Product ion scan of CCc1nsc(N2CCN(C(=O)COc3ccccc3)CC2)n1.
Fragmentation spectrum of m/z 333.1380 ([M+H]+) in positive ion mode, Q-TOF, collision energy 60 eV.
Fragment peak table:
# Ion m/z  rel_int (%)  Annotation
72.999  7
74.007  3
77.039  100  C6H5+
79.055  14  C6H7+
83.062  3  C4H7N2+
87.002  6  C2H3N2S+
88.022  11
100.009  10  C3H4N2S+
101.017  7  C3H5N2S+
107.050  12  C7H7O+
110.071  3
127.033  4  C5H7N2S+
130.044  4  C4H8N3S+
142.044  24  C5H8N3S+
156.060  4  C6H10N3S+
Ion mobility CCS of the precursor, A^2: 172.4
